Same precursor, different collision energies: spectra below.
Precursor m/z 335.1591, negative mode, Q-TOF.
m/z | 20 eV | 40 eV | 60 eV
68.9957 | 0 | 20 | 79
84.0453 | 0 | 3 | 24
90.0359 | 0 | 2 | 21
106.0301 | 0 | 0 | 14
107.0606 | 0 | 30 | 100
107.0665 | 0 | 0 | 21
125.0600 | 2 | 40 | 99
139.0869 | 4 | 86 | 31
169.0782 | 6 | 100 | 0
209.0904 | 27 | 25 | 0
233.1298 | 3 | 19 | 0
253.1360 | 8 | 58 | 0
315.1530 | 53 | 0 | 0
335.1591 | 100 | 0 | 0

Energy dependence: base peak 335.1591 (C15H22F3N2O3-) at low CE -> 107.0606 (C6H7N2-) at high CE.
1. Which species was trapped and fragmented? [M-H]-
2. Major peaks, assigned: 315.1530 C15H21F2N2O3-; 253.1360 C13H18FN2O2-; 233.1298 C13H17N2O2-; 209.0904 C8H12F3N2O-; 169.0782 C8H10FN2O-; 139.0869 C7H11N2O-; 125.0600 C7H9O2-; 107.0606 C6H7N2-
3. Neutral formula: C15H23F3N2O3
4. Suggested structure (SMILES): C1C(NC(C)=O)CCC(C(F)(F)F)N1C(=O)CC1CCOCC1
